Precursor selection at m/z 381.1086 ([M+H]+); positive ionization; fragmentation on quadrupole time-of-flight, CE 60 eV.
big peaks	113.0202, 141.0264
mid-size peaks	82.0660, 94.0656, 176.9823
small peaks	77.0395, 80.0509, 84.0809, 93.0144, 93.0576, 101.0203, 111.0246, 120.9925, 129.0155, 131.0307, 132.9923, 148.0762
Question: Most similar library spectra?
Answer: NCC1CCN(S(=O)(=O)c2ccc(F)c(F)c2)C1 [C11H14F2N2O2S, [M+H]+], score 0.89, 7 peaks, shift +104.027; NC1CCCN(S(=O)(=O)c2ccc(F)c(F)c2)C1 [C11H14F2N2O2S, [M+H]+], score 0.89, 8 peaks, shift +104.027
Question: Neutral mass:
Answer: 380.1006
Question: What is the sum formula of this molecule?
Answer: C18H18F2N2O3S
Question: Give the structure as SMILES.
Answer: O=C(Nc1ccccc1)C1CCN(S(=O)(=O)c2cccc(F)c2F)CC1
